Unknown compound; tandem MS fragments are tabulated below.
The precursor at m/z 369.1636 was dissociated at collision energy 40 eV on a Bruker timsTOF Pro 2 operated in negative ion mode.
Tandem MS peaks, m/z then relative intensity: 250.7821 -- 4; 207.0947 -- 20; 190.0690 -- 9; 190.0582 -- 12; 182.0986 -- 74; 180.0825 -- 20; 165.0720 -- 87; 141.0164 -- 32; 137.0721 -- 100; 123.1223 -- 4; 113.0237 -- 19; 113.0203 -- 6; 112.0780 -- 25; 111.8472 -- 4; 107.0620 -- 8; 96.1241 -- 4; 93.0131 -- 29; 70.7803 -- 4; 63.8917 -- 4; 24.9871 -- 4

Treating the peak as [M+HCOO]- leaves a neutral of 369.1636 - 44.9982 = 324.1654 Da.
Entry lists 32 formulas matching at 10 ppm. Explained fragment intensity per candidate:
C17H22F2N2O2 +1.4 ppm, 94%
C13H18F2N8 +9.7 ppm, 94%
C12H20F4N6 -9.7 ppm, 94%
Equally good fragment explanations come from C17H22F2N2O2 and C13H18F2N8. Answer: C17H22F2N2O2, with +1.4 ppm error and RDBE 7.
Assigned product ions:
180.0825 C10H11FNO-, loss of C8H12FNO3
137.0721 C7H9N2O-, loss of C11H14F2O3
113.0203 C6H3F2-, loss of C12H20N2O4
112.0780 C6H10NO-, loss of C12H13F2NO3
107.0620 C6H7N2-, loss of C12H16F2O4
93.0131 C6H2F-, loss of C12H21FN2O4
Fragment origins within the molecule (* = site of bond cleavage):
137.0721 *CC1C=CC(NC(=O)N*)C1
113.0203 *c1ccc(F)cc1F
112.0780 *NC1C=CC(CO)C1
The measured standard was 1-[1-(2,4-difluorophenyl)butyl]-3-[(1S,4R)-4-(hydroxymethyl)cyclopent-2-en-1-yl]urea (C17H22F2N2O2), SMILES CCCC(NC(=O)NC1C=CC(CO)C1)c1ccc(F)cc1F.
